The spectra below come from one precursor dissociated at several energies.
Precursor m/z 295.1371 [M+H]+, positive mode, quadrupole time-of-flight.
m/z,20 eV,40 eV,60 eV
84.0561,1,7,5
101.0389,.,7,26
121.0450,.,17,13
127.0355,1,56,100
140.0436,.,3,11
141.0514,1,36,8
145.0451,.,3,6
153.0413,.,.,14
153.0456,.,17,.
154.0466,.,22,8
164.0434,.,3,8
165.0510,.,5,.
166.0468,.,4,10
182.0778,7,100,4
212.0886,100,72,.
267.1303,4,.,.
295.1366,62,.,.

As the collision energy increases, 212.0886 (C11H12F2NO+) gives way to 127.0355 (C7H5F2+) as the dominant ion.
Write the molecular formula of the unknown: C14H16F2N4O
Structural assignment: Cn1nncc1CN1CCOC(c2ccc(F)cc2F)C1
